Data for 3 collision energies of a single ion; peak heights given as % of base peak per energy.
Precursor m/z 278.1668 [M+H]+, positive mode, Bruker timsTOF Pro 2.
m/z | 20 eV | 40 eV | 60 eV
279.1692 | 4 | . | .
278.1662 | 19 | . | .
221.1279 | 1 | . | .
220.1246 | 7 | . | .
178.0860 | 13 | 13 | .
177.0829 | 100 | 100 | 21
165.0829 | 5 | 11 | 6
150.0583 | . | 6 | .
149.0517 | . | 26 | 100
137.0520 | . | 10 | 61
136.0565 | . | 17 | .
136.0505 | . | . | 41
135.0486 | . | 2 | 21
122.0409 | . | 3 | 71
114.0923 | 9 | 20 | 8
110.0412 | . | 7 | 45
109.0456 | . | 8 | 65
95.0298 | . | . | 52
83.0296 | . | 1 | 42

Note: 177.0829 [C10H10FN2+] is the top peak at low CE, replaced by 149.0517 [C8H6FN2+] once the energy is high.
{"formula": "C15H20FN3O", "smiles": "CCn1c(CN(CCO)C2CC2)nc2cc(F)ccc21"}
